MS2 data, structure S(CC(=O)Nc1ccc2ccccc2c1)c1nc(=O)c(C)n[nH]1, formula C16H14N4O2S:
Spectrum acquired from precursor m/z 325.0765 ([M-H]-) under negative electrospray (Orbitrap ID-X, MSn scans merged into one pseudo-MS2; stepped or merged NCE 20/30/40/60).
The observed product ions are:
TALL (>30%): 41.0144 167.0611 251.0936
MEDIUM (5-30%): 57.9755 [CNS-] 142.0076 [C4H4N3OS-] 156.0236 [C5H6N3OS-] 182.0027 [C6H4N3O2S-] 325.0775 [C16H13N4O2S-]
